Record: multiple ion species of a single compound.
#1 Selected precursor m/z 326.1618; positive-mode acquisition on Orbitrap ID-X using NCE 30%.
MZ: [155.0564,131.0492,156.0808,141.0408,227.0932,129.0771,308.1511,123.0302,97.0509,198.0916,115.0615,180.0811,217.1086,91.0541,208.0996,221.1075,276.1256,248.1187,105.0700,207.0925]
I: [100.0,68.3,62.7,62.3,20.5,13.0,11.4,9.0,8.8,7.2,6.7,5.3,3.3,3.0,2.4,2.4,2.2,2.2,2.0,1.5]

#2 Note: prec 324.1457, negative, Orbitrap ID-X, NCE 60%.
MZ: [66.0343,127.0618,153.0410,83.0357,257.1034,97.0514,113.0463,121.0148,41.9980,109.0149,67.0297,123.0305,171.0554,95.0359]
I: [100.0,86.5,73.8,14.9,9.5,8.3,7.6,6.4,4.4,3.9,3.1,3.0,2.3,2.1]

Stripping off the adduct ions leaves 325.1545 from 326.1618 as [M+H]+; 325.1530 from 324.1457 as [M-H]-.
Formula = C17H19N5O2
Fragments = from the [M+H]+ precursor, 227.0932 C12H11N4O+, 156.0808 C11H10N+, 155.0564 C5H7N4O2+, 141.0408 C4H5N4O2+, 131.0492 C9H7O+
Smiles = c1(NC(=O)CC(c2ccccc2)n2cccc2)n[nH]c(COC)n1
Name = N-(3-(methoxymethyl)-1H-1,2,4-triazol-5-yl)-3-phenyl-3-(1H-pyrrol-1-yl)propanamide
